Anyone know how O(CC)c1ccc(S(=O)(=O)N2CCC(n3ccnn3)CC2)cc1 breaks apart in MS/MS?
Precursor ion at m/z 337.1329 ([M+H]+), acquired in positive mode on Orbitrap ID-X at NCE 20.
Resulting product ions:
268.100:999[C13H18NO3S+] 185.027:558[C8H9O3S+] 214.053:354[C9H12NO3S+] 337.133:172[C15H21N4O3S+] 82.065:120[C5H8N+]
